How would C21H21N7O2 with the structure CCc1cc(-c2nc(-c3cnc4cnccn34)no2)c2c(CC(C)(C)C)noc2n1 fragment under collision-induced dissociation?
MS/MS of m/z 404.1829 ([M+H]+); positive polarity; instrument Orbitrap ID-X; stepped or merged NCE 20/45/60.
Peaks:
strong (>30%): 145.051 161.046 404.183
medium (5-30%): 97.040 106.029 160.062 332.089 347.113
weak (<5%): 52.018 57.070 77.026 78.034 106.040 124.051 133.076
